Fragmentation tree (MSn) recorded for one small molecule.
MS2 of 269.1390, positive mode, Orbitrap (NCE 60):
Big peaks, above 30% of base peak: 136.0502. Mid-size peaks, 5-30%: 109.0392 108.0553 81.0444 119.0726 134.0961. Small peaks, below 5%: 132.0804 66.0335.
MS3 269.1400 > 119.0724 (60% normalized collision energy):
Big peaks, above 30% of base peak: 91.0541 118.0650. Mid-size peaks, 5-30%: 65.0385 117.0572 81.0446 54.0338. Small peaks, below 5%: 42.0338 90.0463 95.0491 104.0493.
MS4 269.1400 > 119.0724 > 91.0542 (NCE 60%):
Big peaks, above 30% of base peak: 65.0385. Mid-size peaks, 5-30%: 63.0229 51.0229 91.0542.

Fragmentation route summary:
C15H17N4O+ -(C7H8N3O)-> C8H9N+ -(CH2N)-> C7H7+
Adduct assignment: [M+H]+. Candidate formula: C15H16N4O. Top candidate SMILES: Cc1ccc2c(c1)CCN2C(=O)Nc1cnc(C)nc1.
